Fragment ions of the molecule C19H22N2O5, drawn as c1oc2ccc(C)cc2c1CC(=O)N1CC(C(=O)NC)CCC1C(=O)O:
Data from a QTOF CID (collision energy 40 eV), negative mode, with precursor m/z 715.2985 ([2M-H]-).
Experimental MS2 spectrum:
110.059:5[C6H8NO-] 185.093:100[C8H13N2O3-] 313.157:7[C18H21N2O3-] 339.136:27[C19H19N2O4-] 357.146:100[C19H21N2O5-]
CCS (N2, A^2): 261.0
